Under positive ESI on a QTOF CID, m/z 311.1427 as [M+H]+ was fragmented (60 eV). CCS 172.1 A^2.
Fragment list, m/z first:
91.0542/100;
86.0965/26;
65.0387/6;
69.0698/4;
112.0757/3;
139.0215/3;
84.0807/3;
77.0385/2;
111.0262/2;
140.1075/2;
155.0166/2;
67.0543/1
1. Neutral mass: 310.1351
2. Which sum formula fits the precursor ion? C15H23N2O3S+
3. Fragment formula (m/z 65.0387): C5H5+
4. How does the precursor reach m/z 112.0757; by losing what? C9H13NO2S
5. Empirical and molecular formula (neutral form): C15H22N2O3S
6. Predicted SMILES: Cc1ccc(S(=O)(=O)NCCC(=O)N2CCCCC2)cc1
